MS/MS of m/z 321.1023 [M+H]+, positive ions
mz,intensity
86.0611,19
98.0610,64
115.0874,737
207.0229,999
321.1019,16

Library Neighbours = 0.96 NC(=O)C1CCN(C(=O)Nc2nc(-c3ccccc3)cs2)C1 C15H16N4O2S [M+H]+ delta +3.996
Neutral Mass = 320.0943
Formula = C14H16N4O3S
Fragments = 207.0229 C9H7N2O2S+, 115.0874 C5H11N2O+, 98.0610 C5H8NO+
Smiles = COc1ccc2nc(NC(=O)N3CCC(C(N)=O)C3)sc2c1
Name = N1-(6-methoxy-1,3-benzothiazol-2-yl)pyrrolidine-1,3-dicarboxamide
Instrument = Bruker timsTOF Pro 2
Collision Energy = 20 eV
Ccs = 173.4
